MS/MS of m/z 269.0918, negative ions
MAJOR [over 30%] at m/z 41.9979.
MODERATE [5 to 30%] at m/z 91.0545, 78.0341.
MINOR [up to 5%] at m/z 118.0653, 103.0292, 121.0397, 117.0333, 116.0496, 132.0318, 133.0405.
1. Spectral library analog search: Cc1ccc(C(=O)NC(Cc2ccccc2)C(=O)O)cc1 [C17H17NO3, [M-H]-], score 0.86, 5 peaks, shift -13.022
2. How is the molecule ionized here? [M-H]-
3. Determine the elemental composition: C15H14N2O3
4. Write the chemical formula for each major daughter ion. 118.0653 C8H8N-, 103.0292 C6H3N2-, 91.0545 C7H7-, 78.0341 C5H4N-, 41.9979 CNO-
5. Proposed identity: 3-phenyl-2-[(pyridin-3-yl)formamido]propanoic acid
6. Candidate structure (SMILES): c1(C(=O)NC(Cc2ccccc2)C(=O)O)cccnc1
7. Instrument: Orbitrap ID-X
8. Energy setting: NCE 60
